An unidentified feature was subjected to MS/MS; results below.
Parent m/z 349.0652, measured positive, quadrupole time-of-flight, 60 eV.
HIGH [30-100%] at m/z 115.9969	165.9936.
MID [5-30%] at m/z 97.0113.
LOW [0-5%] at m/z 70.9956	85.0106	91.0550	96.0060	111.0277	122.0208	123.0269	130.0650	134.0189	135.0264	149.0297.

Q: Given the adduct [M+H]+, what is the neutral mass? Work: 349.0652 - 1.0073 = 348.0579 Da.
formula_candidates=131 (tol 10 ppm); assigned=C14H15F3N2OS2; error=+0.4 ppm; rdbe=7
Main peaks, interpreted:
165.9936 C5H3F3NS+, loss of C9H13NOS
149.0297 C8H7NS+, loss of C6H9F3NOS
135.0264 C8H7S+, loss of C6H9F3N2OS
115.9969 C4H3FNS+, loss of C10H13F2NOS
This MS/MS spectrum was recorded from OCC1CN(Cc2cnc(C(F)(F)F)s2)CC1c1ccsc1, which has the formula C14H15F3N2OS2.
